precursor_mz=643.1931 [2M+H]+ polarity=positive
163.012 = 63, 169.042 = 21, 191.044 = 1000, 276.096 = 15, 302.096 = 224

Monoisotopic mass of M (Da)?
321.0936
Assigned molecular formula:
C12H14F3N3O4
Translate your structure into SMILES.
CCn1ncc(C(=O)N2CCOC(C(=O)O)C2)c1C(F)(F)F
Instrument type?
Bruker timsTOF Pro 2
CE:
60 eV
CCS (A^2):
228.4
